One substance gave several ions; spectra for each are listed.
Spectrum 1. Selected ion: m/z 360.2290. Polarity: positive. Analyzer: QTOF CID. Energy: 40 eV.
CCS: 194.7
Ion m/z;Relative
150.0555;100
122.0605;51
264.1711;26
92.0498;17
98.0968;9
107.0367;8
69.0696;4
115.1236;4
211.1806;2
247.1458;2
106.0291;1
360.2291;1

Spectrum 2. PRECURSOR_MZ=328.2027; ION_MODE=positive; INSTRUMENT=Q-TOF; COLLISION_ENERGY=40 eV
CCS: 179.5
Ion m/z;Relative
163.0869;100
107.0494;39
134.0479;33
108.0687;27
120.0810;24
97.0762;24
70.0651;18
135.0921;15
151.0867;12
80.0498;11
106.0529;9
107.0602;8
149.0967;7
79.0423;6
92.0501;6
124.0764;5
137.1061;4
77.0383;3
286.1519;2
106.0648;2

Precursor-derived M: 359.2217 from 360.2290 as [M+H]+, 359.2216 from 328.2027 as [M+H-CH3OH]+.
Formula	C20H29N3O3
Fragments	from the [M+H-CH3OH]+ precursor, 163.0869 C9H11N2O+; 134.0479 C7H6N2O+; 120.0810 C8H10N+; 108.0687 C6H8N2+; 107.0494 C7H7O+
Smiles	COc1cncc(C(=O)N2CC(NC(=O)C3CC(C)C3)C(C)(C)C2)c1C
